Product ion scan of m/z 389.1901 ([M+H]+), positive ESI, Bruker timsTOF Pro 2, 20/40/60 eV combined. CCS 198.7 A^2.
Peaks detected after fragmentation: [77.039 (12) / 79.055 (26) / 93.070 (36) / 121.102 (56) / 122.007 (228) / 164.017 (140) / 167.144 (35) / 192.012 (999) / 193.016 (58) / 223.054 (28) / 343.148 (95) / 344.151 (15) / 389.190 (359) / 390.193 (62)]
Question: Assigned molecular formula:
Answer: C21H28N2O3S
Question: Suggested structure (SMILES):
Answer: CCOC1CC(N(C)C(=O)c2ccc3c(c2)NC(=O)CS3)C12CCCCC2
